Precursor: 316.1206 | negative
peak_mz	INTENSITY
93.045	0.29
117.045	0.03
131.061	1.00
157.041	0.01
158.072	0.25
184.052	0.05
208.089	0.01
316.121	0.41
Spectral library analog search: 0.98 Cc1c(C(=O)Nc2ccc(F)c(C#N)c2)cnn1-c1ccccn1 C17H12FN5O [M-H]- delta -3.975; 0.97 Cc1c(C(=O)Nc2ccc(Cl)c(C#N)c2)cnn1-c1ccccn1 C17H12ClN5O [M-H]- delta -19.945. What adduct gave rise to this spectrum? [M-H]-. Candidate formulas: C18H15N5O (+0.7 ppm), C8H24N5O4PS (-2.5 ppm), C15H16FN5O2 (-2.9 ppm), C15H21F2NO2S (+5.6 ppm), C12H20ClN5O3 (+7.6 ppm); 40 CHNOPSFCl formulas within 10 ppm. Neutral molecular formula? C18H15N5O. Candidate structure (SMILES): Cc1c(C#N)cccc1NC(=O)c1cnn(-c2ccccn2)c1C. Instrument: Bruker timsTOF Pro 2. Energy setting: stepped 20/40/60 eV. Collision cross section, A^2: 179.4.
